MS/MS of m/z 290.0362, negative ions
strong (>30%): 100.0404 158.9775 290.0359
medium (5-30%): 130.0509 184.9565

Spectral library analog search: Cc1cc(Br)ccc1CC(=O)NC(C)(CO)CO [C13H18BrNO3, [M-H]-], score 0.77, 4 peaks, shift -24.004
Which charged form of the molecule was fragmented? [M-H]-
Formula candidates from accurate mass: C12H15Cl2NO3 (+2.0 ppm), C9H14N3O4PS (-2.7 ppm), C9H11F5NO2P (-4.4 ppm), C9H11FN3O5P (+5.0 ppm), C9H19Cl2NO3S (-9.6 ppm); 50 CHNOPSFCl formulas within 10 ppm
What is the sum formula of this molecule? C12H15Cl2NO3
Give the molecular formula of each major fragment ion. 158.9775 C7H5Cl2-, 130.0509 C5H8NO3-, 100.0404 C4H6NO2-
Which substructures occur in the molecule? amide, alcohol, benzene ring, aryl chloride
Identify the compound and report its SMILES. CC(CO)(CO)NC(=O)Cc1cccc(Cl)c1Cl
MS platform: Bruker timsTOF Pro 2
CE: 20 eV
Collision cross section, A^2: 163.9
